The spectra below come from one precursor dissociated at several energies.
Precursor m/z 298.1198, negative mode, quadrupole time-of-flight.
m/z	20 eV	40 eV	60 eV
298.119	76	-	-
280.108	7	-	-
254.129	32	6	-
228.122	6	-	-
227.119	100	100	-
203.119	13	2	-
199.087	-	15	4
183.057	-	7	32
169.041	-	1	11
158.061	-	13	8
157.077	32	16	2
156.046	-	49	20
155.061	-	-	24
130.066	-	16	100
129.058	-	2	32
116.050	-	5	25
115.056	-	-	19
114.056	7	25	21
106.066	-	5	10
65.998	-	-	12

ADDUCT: [M-H]-
FRAGMENTS: 254.129 C15H16N3O-; 227.119 C14H15N2O-; 199.087 C12H11N2O-; 183.057 C11H7N2O-; 169.041 C10H5N2O-; 157.077 C10H9N2-; 156.046 C10H6NO-; 155.061 C10H7N2-
FORMULA: C16H17N3O3
SMILES: Cc1ccccc1-n1cc(C(=O)N2CCCC2C(=O)O)cn1
